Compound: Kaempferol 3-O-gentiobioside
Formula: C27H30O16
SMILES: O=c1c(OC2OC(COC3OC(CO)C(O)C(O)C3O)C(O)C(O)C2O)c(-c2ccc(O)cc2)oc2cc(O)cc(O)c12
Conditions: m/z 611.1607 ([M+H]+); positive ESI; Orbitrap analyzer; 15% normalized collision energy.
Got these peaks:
s (> 30 %): 287.0553
m (5–30 %): 145.0494
w (≤ 5 %): 85.0282 / 163.0600 / 449.1078 / 127.0388
